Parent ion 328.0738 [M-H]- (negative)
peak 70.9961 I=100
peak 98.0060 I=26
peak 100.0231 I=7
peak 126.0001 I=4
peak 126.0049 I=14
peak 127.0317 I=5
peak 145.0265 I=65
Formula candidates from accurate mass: C14H14F3N3OS (+0.3 ppm), C9H18ClFN5O3P (-2.8 ppm), C10H16N7O2PS (-4.0 ppm), C13H12N7O2P (+6.3 ppm); 74 CHNOPSFCl formulas within 10 ppm
Formula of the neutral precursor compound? C14H14F3N3OS
Can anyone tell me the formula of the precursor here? C14H13F3N3OS-
SMILES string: Cc1ncsc1CNC(=O)NCc1cccc(C(F)(F)F)c1
Can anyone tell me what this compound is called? 3-[(4-methyl-1,3-thiazol-5-yl)methyl]-1-{[3-(trifluoromethyl)phenyl]methyl}urea
Instrument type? Bruker timsTOF Pro 2
CE: 60 eV
Collision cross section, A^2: 175.2
